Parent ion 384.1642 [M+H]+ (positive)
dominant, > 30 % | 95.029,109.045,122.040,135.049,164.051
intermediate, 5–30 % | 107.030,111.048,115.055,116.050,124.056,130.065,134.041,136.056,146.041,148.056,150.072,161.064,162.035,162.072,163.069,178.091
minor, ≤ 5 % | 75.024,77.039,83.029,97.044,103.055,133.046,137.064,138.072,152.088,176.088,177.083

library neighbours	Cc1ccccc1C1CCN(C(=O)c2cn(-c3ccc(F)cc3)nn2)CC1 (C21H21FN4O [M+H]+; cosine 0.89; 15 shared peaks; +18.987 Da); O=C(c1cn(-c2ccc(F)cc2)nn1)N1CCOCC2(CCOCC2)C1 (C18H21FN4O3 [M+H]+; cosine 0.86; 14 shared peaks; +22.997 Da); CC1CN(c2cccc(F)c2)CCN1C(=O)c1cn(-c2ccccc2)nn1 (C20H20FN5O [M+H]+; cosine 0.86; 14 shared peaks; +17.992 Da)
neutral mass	383.1558
candidate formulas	C20H19F2N5O (+3.0 ppm), C19H21N5O4 (-6.3 ppm), C9H21F4N7O5 (+7.6 ppm); 85 CHNOPSFCl formulas within 10 ppm
formula	C20H19F2N5O
fragments	164.051 C9H7FNO+, 122.040 C7H5FN+, 109.045 C7H6F+
smiles	CC1CN(c2ccccc2F)CCN1C(=O)c1cn(-c2ccc(F)cc2)nn1
instrument	Bruker timsTOF Pro 2
collision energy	60 eV
ccs	195.4
